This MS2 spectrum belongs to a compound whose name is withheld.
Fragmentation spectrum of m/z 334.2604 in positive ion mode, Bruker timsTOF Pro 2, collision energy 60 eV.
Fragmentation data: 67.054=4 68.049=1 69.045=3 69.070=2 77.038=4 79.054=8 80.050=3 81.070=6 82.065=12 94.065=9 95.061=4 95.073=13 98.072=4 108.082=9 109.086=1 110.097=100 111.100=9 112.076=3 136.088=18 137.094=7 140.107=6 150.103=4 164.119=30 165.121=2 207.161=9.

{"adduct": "[M+H]+", "formula": "C18H31N5O", "smiles": "Cc1nc(C)n(CC2CCCN(CCC(=O)N3CCCCC3)C2)n1"}
